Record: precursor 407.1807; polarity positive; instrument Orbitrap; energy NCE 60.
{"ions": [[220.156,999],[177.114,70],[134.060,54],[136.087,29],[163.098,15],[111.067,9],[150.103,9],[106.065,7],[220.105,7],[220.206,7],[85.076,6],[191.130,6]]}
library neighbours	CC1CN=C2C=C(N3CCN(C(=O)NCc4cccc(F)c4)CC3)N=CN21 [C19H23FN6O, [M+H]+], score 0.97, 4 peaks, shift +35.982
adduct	[M+H]+
neutral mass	406.1729
formula	C19H21F3N6O
groups	urea, benzene ring, piperazine, trifluoromethyl
smiles	c1cc(C(F)(F)F)ccc1NC(=O)N1CCN(C2=CC3=NCC(C)N3C=N2)CC1
name	4-{3-METHYL-2H,3H-IMIDAZO[1,2-C]PYRIMIDIN-7-YL}-N-[4-(TRIFLUOROMETHYL)PHENYL]PIPERAZINE-1-CARBOXAMIDE
